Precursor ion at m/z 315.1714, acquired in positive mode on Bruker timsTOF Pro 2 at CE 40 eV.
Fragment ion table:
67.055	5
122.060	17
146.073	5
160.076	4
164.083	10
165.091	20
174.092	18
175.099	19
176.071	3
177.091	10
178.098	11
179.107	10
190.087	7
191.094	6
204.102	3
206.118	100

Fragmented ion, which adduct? [M+H]+. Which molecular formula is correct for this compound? C18H22N2O3. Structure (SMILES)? COc1cc2c(cc1OC)CN(Cc1ncc(C3CC3)o1)CC2.
